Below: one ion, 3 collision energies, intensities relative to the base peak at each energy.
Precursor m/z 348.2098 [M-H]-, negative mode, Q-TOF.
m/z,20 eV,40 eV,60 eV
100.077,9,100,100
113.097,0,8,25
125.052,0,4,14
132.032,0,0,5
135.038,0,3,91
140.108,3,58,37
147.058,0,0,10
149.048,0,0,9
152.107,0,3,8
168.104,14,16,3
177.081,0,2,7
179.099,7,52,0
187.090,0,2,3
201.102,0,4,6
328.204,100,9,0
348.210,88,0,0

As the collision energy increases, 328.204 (C19H26N3O2-) gives way to 100.077 (C5H10NO-) as the dominant ion.
Exercise: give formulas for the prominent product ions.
328.204 C19H26N3O2-; 179.099 C10H12FN2-; 168.104 C9H14NO2-; 140.108 C8H14NO-; 135.038 C7H4FN2-; 125.052 C6H6FN2-; 113.097 C7H13O-; 100.077 C5H10NO-
Neutral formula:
C19H28FN3O2
What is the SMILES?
CC(C)(C)C(=O)NCCCC(=O)Nc1c(F)cccc1N1CCCC1
